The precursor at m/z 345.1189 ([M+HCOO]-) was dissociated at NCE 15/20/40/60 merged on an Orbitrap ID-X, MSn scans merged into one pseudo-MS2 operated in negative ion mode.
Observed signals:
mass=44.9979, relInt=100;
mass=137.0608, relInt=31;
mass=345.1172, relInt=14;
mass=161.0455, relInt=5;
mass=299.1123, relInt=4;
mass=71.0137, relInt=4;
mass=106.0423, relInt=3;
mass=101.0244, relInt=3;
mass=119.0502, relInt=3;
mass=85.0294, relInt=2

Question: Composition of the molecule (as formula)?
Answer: C14H20O7
Question: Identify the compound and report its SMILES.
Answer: OCCc1ccc(OC2OC(CO)C(O)C(O)C2O)cc1
Question: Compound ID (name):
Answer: Icariside D2
